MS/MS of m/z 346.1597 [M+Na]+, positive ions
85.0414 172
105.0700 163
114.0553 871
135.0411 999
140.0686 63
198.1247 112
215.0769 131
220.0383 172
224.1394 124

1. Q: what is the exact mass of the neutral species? 323.1708
2. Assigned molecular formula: C15H24F3NO3
3. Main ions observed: 198.1247 C12H17NNa+, 135.0411 C6H6F3+, 114.0553 C5H8NO2+
4. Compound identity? 1-(1-methoxycyclohexanecarbonyl)-4-(trifluoromethyl)azepan-4-ol
5. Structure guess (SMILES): COC1(C(=O)N2CCCC(O)(C(F)(F)F)CC2)CCCCC1
6. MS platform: Bruker timsTOF Pro 2
7. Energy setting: 40 eV
8. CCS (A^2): 177.2
